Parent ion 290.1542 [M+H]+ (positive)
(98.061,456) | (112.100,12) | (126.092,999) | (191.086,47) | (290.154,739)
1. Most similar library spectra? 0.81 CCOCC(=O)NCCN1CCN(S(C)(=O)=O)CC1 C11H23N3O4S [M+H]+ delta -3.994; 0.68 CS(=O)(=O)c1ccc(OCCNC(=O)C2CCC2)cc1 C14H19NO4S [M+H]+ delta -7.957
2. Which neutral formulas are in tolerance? C10H17F2N7O (+2.3 ppm), C12H23N3O3S (+3.2 ppm), C13H16FN7 (+6.2 ppm), C9H21F2N3O5 (+6.9 ppm), C14H21F2NO3 (-7.0 ppm); 18 CHNOPSFCl formulas within 10 ppm
3. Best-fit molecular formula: C12H23N3O3S
4. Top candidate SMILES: CS(=O)(=O)N1CCN(CCNC(=O)C2CCC2)CC1
5. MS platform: Bruker timsTOF Pro 2
6. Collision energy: 20/40/60 eV combined
7. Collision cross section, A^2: 168.1
